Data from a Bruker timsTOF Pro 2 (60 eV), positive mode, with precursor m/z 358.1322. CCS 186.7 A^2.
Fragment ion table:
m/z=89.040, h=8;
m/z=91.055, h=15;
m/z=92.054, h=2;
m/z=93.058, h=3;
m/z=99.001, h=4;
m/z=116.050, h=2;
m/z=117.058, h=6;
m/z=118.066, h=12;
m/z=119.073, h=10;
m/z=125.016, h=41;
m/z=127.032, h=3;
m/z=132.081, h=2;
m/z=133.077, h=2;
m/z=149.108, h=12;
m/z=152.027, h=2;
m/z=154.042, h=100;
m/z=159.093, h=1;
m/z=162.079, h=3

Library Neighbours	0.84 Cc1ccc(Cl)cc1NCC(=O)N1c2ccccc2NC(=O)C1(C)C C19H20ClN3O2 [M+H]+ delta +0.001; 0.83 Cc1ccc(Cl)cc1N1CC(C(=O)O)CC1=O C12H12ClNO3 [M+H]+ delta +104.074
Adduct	[M+H]+
Formula	C19H20ClN3O2
Fragments	154.042 C8H9ClN+, 125.016 C7H6Cl+, 119.073 C8H9N+, 118.066 C8H8N+, 117.058 C8H7N+, 93.058 C6H7N+, 91.055 C7H7+, 89.040 C7H5+
Diagnostic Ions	125.016 = chlorobenzyl
Rdbe	11
Groups	amide; lactam; aniline nitrogen; benzene ring; aryl chloride
Smiles	c12ccccc1NC(=O)C(C)(C)N2C(=O)CNc1cccc(Cl)c1C
